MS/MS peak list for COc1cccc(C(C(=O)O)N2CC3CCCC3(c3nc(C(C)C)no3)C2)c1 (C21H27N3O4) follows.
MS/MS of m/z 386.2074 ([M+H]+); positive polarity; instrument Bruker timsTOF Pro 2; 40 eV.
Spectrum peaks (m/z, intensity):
#1 81.0699,"76" C6H9+
#2 94.0417,"76"
#3 109.0652,"803" C7H9O+
#4 110.0968,"642" C7H12N+
#5 137.0601,"295" C8H9O2+
#6 138.0915,"96" C8H12NO+
#7 161.0719,"58" C9H9N2O+
#8 165.0550,"999" C9H9O3+
#9 222.1606,"194" C12H20N3O+
#10 274.1444,"285" C16H20NO3+
#11 298.1555,"493" C17H20N3O2+
#12 340.2028,"255" C20H26N3O2+
Ion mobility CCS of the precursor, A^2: 191.8
